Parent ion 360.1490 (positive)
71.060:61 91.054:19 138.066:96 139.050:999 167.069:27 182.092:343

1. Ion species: [M+H]+
2. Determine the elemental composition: C17H21N5O2S
3. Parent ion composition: C17H22N5O2S+
4. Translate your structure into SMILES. COc1nn(C)cc1C(=O)NCCn1nc(C)c(-c2cccs2)c1C
5. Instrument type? Orbitrap ID-X
6. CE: NCE 60%
